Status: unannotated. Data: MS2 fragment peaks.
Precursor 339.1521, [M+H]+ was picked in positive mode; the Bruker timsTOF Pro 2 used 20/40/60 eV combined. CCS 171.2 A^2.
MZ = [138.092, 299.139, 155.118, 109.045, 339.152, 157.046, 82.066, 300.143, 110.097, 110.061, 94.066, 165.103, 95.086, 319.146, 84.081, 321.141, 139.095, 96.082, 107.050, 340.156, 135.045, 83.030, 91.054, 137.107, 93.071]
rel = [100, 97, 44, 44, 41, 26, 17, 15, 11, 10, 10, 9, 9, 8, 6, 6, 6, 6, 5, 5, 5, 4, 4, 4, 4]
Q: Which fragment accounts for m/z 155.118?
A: C8H15N2O+
Q: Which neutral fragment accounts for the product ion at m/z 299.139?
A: F2H2
Q: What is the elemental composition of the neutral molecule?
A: C17H20F2N2O3
Q: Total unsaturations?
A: 8
Q: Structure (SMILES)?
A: O=C(Cc1ccccc1OC(F)F)NC1CCC(=O)NC12CCC2
